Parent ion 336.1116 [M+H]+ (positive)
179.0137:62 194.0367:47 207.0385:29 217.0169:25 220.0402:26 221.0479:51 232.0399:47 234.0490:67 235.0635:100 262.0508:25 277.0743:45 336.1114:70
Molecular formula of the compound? C16H18ClN3O3. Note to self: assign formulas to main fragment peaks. 277.0743 C14H14ClN2O2+; 235.0635 C12H12ClN2O+; 221.0479 C11H10ClN2O+; 217.0169 C11H6ClN2O+; 194.0367 C10H9ClNO+. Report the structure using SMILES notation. CNC(=O)C1CN(c2c(Cl)cnc3ccc(OC)cc23)CCO1. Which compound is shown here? 4-(3-chloro-6-methoxyquinolin-4-yl)-N-methylmorpholine-2-carboxamide. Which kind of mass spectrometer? Bruker timsTOF Pro 2. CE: 40 eV. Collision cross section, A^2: 173.5.
